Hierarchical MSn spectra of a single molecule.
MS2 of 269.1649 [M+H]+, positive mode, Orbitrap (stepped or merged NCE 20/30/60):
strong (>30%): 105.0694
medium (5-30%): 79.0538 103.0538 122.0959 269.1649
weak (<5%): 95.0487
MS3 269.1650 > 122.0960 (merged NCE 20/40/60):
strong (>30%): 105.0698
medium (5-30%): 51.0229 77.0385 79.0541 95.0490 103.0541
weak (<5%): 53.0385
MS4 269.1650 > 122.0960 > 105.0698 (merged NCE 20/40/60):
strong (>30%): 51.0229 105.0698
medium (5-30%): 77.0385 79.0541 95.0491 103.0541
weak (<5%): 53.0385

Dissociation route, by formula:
C17H21N2O+ -(C9H9NO)-> C8H12N+ -(H3N)-> C8H9+
{"formula": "C17H20N2O", "smiles": "c1(CCNC(=O)NCCc2ccccc2)ccccc1", "name": "1,3-Diphenethylurea"}
